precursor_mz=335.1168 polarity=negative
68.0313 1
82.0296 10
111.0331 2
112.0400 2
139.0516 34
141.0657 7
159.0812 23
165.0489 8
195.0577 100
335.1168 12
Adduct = [M-H]-
Formula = C17H21ClN2O3
Smiles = O=C1CCC(C(=O)NCC2(c3cccc(Cl)c3)CCOCC2)N1
Instrument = Bruker timsTOF Pro 2
Collision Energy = 40 eV
Ccs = 183.0
